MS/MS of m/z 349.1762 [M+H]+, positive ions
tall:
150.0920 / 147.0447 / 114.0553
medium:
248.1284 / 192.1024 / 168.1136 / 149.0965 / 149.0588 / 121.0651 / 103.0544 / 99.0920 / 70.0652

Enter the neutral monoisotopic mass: 348.1685
Candidate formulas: C18H24N2O5 (+1.2 ppm), C17H25N4O2P (-7.4 ppm), C21H26ClFO (+9.5 ppm); 56 CHNOPSFCl formulas within 10 ppm
Give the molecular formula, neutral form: C18H24N2O5
Main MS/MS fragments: 192.1024 C11H14NO2+, 150.0920 C9H12NO+, 147.0447 C9H7O2+, 121.0651 C8H9O+, 114.0553 C5H8NO2+
What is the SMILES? CCOc1ccccc1C(CC(=O)N1CCCC1C(=O)O)NC(C)=O
Compound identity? 1-[3-acetamido-3-(2-ethoxyphenyl)propanoyl]pyrrolidine-2-carboxylic acid
MS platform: Bruker timsTOF Pro 2
CE: 40 eV
Collision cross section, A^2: 181.8
